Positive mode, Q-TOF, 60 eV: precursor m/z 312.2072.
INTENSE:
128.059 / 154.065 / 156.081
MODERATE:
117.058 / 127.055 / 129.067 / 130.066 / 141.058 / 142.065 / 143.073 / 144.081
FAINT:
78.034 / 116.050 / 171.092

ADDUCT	[M+H]+
FORMULA	C19H25N3O
SMILES	CCCN1CC(CNCc2cc(C)c3ncccc3c2)CC1=O
